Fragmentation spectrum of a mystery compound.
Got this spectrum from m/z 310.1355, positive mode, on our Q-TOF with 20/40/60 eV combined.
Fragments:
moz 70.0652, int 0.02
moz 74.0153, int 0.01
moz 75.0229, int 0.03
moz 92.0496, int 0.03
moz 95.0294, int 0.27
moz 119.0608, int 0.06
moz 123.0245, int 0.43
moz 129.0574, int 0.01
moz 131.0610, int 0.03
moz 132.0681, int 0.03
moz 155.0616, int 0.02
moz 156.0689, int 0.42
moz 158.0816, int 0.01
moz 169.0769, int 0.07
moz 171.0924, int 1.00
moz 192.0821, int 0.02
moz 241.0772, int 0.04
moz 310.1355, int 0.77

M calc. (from [M+H]+): 310.1355 - 1.0073 = 309.1282 Da
33 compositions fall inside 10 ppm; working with C18H16FN3O (+1.6 ppm; RDBE 12).
Which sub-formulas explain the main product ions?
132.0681 C8H8N2+, loss of C10H9FNO
123.0245 C7H4FO+, loss of C11H13N3
119.0608 C7H7N2+, loss of C11H10FNO
95.0294 C6H4F+, loss of C12H13N3O
Structure: O=C(c1cccc(F)c1)N1CCCC1c1nc2ccccc2[nH]1 (C18H16FN3O).
